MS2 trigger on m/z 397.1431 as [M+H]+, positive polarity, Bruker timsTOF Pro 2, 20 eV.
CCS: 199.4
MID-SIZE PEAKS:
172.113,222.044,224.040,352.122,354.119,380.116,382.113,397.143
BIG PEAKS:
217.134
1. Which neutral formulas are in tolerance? C21H21ClN4O2 (+1.3 ppm), C24H17FN4O (-7.1 ppm), C20H26FO3PS (+8.6 ppm), C11H24ClF3N6O2S (+9.1 ppm); 161 CHNOPSFCl formulas within 10 ppm
2. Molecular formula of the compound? C21H21ClN4O2
3. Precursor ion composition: C21H22ClN4O2+
4. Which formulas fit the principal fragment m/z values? 380.116 C21H19ClN3O2+, 352.122 C20H19ClN3O+, 222.044 C10H9ClN3O+, 217.134 C13H17N2O+, 172.113 C12H14N+
5. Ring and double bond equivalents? 13
6. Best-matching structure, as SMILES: NC(=O)C1(c2ccccc2)CCN(Cc2nc(-c3cccc(Cl)c3)no2)CC1
